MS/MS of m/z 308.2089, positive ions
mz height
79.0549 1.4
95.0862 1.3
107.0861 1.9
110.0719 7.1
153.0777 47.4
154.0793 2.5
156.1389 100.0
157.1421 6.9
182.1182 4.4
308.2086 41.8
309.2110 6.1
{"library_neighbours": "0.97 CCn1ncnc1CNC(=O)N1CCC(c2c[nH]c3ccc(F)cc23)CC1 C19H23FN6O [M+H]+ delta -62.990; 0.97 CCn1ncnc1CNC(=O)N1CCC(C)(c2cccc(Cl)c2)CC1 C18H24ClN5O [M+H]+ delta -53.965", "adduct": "[M+H]+", "neutral_mass": "307.2008", "candidate_formulas": "C15H25N5O2 (+2.6 ppm), C15H33NOS2 (+4.1 ppm), C12H29N5O2S (-8.4 ppm); 9 CHNOPSFCl formulas within 10 ppm", "formula": "C15H25N5O2", "smiles": "CCc1nc(CNC(=O)N2CC(COC)(C3CCC3)C2)n[nH]1", "instrument": "Bruker timsTOF Pro 2", "collision_energy": "20 eV", "ccs": "179.9"}
